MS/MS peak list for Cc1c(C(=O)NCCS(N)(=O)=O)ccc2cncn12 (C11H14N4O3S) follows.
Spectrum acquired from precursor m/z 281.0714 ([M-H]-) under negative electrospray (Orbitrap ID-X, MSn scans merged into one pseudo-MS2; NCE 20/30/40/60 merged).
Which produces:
intense (over 30%)	61.9704 [NOS-], 79.9808 [H2NO2S-], 281.0714 [C11H13N4O3S-]
moderate (5 to 30%)	41.9983 [CNO-], 63.9623 [O2S-], 131.0615 [C8H7N2-], 149.0023 [C3H5N2O3S-]
faint (up to 5%)	78.9733 [HNO2S-], 93.9968 [CH4NO2S-], 105.9967 [C2H4NO2S-], 130.0537 [C8H6N2-], 200.0827 [C11H10N3O-]
